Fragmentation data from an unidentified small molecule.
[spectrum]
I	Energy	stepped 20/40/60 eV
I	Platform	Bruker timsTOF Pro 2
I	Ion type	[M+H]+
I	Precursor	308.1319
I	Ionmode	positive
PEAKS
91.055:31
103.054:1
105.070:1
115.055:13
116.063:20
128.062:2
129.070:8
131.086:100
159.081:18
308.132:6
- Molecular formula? C16H21NO3S
- Best-matching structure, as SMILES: c1ccc(C2(C(=O)NC3CCS(=O)(=O)C3C)CC2)cc1C
